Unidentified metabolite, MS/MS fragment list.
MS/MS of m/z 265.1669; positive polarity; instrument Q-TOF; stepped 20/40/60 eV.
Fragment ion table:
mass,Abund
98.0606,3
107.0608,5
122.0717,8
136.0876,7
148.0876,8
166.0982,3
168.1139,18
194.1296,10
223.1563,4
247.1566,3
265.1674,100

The [M+H]+ assignment implies a neutral mass of 265.1669 - 1.0073 = 264.1596 Da.
There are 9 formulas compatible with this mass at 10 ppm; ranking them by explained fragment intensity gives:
C13H20N4O2 +3.8 ppm, 100%
C11H25N2O3P -2.5 ppm, 93%
C12H25ClN2O2 -3.2 ppm, 63%
C8H18F2N8 -9.9 ppm, 30%
Chosen: C13H20N4O2. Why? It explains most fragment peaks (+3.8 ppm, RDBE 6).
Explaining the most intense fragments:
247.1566 C13H19N4O+, loss of water (H2O)
223.1563 C11H19N4O+, loss of C2H2O
194.1296 C10H16N3O+, loss of C3H5NO
168.1139 C8H14N3O+, loss of C5H7NO
166.0982 C8H12N3O+, loss of C5H9NO
148.0876 C8H10N3+, loss of C5H11NO2
136.0876 C7H10N3+, loss of C6H11NO2
122.0717 C6H8N3+, loss of C7H13NO2
107.0608 C6H7N2+, loss of C7H14N2O2
Confirmed: CCOCc1nc(C)cc(N2CCNC(=O)CC2)n1 (C13H20N4O2).
